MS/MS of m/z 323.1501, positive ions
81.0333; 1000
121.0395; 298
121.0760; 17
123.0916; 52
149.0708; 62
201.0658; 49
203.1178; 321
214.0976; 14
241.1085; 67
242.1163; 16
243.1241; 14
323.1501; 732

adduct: [M+H]+
candidate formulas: C14H23FO7 (+0.1 ppm), C18H18N4O2 (-0.5 ppm), C13H19ClN8 (+2.2 ppm), C7H21ClF2N8O2 (-4.9 ppm); 21 CHNOPSFCl formulas within 5 ppm
formula: C18H18N4O2
groups: amide, pyridine, furan, pyrazole
smiles: Cn1nc2c(c1C(=O)N(Cc1ccco1)c1ccccn1)CCC2
instrument: Orbitrap ID-X
collision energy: 20% (normalized)
